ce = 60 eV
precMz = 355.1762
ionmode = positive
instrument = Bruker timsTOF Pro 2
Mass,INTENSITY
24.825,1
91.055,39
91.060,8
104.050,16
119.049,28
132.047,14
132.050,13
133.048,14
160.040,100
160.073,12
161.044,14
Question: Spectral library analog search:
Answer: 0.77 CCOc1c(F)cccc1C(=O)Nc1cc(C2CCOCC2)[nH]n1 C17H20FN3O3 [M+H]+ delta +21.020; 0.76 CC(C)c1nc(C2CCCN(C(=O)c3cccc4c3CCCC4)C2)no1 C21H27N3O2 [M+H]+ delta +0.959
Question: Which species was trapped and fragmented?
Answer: [M+NH4]+
Question: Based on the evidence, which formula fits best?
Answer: C19H19N3O3
Question: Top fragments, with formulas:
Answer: 160.040 C9H6NO2+, 132.047 C8H6NO+, 119.049 C8H7O+, 104.050 C7H6N+, 91.055 C7H7+
Question: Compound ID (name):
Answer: N-{[3-(ethylcarbamoyl)phenyl]methyl}-2-oxo-2,3-dihydro-1H-indole-5-carboxamide
Question: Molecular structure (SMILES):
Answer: CCNC(=O)c1cccc(CNC(=O)c2ccc3c(c2)CC(=O)N3)c1
